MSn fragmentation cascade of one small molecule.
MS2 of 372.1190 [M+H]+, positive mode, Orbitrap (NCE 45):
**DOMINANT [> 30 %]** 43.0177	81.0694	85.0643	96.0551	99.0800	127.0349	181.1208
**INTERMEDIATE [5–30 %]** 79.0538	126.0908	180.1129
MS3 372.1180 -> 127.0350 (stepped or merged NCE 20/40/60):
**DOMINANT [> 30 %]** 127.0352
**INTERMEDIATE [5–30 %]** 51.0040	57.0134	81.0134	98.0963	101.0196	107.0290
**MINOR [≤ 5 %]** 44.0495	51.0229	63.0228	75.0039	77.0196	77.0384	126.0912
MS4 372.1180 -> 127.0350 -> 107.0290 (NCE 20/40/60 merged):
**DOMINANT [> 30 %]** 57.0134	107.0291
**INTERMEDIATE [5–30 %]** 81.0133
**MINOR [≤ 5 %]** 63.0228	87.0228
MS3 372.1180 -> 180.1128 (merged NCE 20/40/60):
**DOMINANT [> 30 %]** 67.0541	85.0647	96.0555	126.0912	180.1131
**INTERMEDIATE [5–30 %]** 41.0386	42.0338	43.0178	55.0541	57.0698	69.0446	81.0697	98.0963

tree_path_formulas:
C16H20F2N3O3S+ -(C9H15N3O3S)-> C7H5F2+ -(FH)-> C7H4F+
C16H20F2N3O3S+ -(C7H6F2O2S)-> C9H14N3O+
Q: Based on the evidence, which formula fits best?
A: C16H19F2N3O3S
Q: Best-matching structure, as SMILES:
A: O=S(=O)(Cc1cc(F)ccc1F)Nc1cnn(CC2CCCCO2)c1
